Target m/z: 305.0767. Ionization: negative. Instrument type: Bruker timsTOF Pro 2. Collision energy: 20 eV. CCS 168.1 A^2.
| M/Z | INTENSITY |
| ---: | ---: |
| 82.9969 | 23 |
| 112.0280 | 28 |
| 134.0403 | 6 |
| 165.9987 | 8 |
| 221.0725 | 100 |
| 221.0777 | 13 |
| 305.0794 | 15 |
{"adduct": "[M-H]-", "precursor_ion": "C15H14FN2O2S-", "formula": "C15H15FN2O2S", "smiles": "CN(Cc1ccc(F)cc1)C(=O)CNC(=O)c1cccs1"}
